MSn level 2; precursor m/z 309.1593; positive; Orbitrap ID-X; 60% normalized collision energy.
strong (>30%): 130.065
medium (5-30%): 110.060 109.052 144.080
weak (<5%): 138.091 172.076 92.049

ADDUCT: [M+H]+
FORMULA: C19H20N2O2
RDBE: 11
GROUPS: amide; benzene ring; indole
SMILES: CCOc1ccccc1NC(=O)CCc1cccc2[nH]ccc12
NAME: N-(2-ETHOXYPHENYL)-3-(1H-INDOL-4-YL)PROPANAMIDE
